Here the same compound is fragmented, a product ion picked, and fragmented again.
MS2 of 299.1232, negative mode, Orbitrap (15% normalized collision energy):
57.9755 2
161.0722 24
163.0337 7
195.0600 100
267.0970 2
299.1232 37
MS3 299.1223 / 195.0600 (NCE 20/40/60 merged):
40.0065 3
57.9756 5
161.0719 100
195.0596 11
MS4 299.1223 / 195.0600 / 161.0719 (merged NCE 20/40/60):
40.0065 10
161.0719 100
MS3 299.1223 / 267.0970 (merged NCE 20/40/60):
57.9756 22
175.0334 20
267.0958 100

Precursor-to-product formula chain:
C17H19N2OS-, minus C8H8 gives C9H11N2OS-, minus H2S gives C9H9N2O-
C17H19N2OS-, minus CH4O gives C16H15N2S-
ADDUCT: [M-H]-
FORMULA: C17H20N2OS
SMILES: COc1ccccc1CNC(=S)NCCc1ccccc1
